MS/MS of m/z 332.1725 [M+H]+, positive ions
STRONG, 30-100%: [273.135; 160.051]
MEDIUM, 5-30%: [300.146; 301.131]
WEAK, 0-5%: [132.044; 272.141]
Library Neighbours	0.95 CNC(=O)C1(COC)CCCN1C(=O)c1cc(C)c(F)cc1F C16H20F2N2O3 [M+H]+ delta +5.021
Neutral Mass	331.1644
Candidate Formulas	C8H23ClFN9O2 (+1.5 ppm), C16H21N5O3 (+2.4 ppm), C14H26N3O4P (-2.6 ppm), C8H26ClN9OS (-5.2 ppm), C16H24ClF2N3 (+7.7 ppm); 36 CHNOPSFCl formulas within 10 ppm
Formula	C16H21N5O3
Precursor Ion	C16H22N5O3+
Smiles	CNC(=O)C1(COC)CCCN1C(=O)c1ccc2c(c1)nnn2C
Instrument	Bruker timsTOF Pro 2
Collision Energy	20 eV
Ccs	255.2
